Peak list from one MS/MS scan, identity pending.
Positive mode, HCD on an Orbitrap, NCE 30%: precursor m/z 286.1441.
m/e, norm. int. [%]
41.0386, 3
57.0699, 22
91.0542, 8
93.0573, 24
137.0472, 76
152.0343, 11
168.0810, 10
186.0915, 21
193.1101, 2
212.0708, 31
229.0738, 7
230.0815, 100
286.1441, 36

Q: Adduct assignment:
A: [M+H]+
Q: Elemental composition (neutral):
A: C17H19NO3
Q: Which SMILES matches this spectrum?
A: CCCCNc1cc(C(=O)O)ccc1Oc1ccccc1
